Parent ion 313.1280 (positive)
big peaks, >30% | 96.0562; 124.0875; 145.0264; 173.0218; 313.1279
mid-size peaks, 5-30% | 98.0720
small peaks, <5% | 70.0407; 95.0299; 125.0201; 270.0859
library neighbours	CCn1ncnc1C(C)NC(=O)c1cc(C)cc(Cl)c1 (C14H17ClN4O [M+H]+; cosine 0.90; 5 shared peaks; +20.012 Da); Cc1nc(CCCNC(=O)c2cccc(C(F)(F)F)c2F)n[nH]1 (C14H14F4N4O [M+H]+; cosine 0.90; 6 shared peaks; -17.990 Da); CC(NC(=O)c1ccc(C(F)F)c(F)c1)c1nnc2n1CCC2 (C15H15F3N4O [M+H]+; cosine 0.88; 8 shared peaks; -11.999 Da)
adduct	[M+H]+
formula	C14H15F3N4O
fragments	173.0218 C8H4F3O+; 145.0264 C7H4F3+; 125.0201 C7H3F2+; 98.0720 C4H8N3+; 70.0407 C2H4N3+
smiles	CCn1ncnc1C(C)NC(=O)c1ccc(F)c(C(F)F)c1
instrument	Bruker timsTOF Pro 2
collision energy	20/40/60 eV combined
ccs	173.3
